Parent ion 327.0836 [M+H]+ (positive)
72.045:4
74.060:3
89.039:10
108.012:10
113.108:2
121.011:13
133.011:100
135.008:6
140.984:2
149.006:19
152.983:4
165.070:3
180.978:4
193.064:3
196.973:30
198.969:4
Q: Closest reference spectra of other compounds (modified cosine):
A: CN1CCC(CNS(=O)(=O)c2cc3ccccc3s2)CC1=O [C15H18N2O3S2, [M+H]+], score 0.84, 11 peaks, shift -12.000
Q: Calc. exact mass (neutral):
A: 326.0759
Q: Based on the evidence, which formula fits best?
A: C14H18N2O3S2
Q: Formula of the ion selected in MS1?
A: C14H19N2O3S2+
Q: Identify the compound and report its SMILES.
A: c1cccc2cc(S(=O)(=O)NC(CC)C(=O)N(C)C)sc12
Q: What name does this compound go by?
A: (2R)-2-(1-benzothiophene-2-sulfonamido)-N,N-dimethylbutanamide
Q: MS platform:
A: Bruker timsTOF Pro 2
Q: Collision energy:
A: 40 eV
Q: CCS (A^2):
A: 171.7
